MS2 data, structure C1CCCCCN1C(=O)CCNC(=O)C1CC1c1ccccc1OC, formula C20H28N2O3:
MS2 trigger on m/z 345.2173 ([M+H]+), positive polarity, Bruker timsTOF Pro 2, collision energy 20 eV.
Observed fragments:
tall (over 30%): [345.2182 [C20H29N2O3+]	246.1130 [C14H16NO3+]	175.0762 [C11H11O2+]	154.1237 [C9H16NO+]	100.1130 [C6H14N+]]
medium (5 to 30%): [204.1021 [C12H14NO2+]	171.1502 [C9H19N2O+]]
short (up to 5%): [327.2057 [C20H27N2O2+]	160.0530 [C10H8O2+]	147.0814 [C10H11O+]]
